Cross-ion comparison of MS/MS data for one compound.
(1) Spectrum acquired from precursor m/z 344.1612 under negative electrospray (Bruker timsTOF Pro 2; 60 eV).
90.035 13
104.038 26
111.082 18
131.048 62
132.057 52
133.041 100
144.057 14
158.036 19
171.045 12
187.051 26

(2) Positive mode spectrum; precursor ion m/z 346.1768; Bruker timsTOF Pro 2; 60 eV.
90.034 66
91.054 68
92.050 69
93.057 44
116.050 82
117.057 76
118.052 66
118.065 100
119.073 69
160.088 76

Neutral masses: 345.1685 from 344.1612 as [M-H]-; 345.1695 from 346.1768 as [M+H]+.
From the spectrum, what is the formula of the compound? C18H23N3O4
Assign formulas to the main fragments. from the [M+H]+ precursor, 119.073 C8H9N+; 118.065 C8H8N+; 116.050 C8H6N+; 92.050 C6H6N+; 90.034 C6H4N+
Substance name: 2-[(3-methylcyclohexyl)oxy]-N-[3-(5-oxo-4,5-dihydro-1,2,4-oxadiazol-3-yl)phenyl]propanamide
Proposed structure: CC1CCCC(OC(C)C(=O)Nc2cccc(-c3noc(=O)[nH]3)c2)C1
